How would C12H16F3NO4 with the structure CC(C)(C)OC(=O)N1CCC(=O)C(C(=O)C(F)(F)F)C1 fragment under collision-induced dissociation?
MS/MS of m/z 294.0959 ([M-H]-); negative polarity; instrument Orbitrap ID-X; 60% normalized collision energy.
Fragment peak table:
- s (over 30%): 41.9980; 68.9951; 123.0055
- m (5 to 30%): 111.0057; 124.0396; 159.0316; 194.0421
- w (up to 5%): 56.0499; 57.0340; 102.9996; 165.0158; 192.0034
